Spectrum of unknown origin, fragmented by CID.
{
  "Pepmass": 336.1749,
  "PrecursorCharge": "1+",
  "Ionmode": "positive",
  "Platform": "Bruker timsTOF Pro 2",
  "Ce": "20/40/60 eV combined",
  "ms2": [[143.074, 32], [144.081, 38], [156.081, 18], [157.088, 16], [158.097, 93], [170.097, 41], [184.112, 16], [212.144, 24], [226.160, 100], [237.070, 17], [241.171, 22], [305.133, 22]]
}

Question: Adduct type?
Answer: [M+H]+
Question: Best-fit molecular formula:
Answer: C17H25N3O2S
Question: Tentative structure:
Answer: Cc1cccc2[nH]cc(CCNS(=O)(=O)N(C)C(C)C3CC3)c12
